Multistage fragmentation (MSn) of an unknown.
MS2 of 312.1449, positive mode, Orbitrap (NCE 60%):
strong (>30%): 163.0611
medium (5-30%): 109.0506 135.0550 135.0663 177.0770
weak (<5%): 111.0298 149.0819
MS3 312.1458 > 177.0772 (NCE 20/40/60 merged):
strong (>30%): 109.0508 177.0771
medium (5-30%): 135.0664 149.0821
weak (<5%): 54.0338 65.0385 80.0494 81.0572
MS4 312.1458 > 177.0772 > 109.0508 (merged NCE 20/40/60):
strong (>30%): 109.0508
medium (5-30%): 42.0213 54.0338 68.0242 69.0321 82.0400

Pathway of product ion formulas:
C16H18N5O2+ -(C8H9NO)-> C8H9N4O+ -(C4H4O)-> C4H5N4+
Question: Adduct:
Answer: [M+H]+
Question: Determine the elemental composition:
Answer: C16H17N5O2
Question: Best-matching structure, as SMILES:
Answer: Cc1ccc(NC(=O)CCc2c(C)nc3nc[nH]n3c2=O)cc1
